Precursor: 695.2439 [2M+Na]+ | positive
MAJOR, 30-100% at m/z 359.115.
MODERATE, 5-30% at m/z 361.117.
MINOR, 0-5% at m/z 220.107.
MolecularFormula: C15H20N4O3S
What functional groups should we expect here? amide; morpholine; thiazole
Can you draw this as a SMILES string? Cc1nc(CC(=O)N2CCOCC2c2nnc(C(C)C)o2)cs1
Which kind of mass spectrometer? Bruker timsTOF Pro 2
Energy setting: 60 eV
Collision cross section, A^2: 248.3
